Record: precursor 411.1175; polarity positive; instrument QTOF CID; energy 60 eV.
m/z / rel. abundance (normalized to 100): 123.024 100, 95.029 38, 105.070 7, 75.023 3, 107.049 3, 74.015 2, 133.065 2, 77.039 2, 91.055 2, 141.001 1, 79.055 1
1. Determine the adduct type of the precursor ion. [M+H]+
2. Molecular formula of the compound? C22H19FN2O3S
3. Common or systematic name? 3-fluoro-N-[4-methyl-5-(2,3,4,5-tetrahydro-1,4-benzoxazepine-4-carbonyl)thiophen-2-yl]benzamide
4. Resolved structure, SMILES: Cc1cc(NC(=O)c2cccc(F)c2)sc1C(=O)N1CCOc2ccccc2C1
